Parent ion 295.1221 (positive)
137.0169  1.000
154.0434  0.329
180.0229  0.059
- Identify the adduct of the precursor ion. [M+H]+
- Molecular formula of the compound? C13H18N4O2S
- Peak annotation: 180.0229 C7H6N3OS+, 154.0434 C6H8N3S+, 137.0169 C6H5N2S+
- Structure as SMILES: O=C(NCc1cn2ccsc2n1)NC1CCC(O)CC1
- Instrument: Orbitrap ID-X
- CE: NCE 30%
